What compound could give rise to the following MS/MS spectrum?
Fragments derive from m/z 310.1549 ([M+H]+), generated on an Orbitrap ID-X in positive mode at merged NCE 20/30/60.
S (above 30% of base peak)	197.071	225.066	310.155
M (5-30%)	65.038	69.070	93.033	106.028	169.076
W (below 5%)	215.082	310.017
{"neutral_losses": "C5H11N (piperidine) to 225.066", "formula": "C18H19N3O2", "smiles": "c1cc(NC(=O)c2ccncc2)cc(C(=O)N2CCCCC2)c1"}
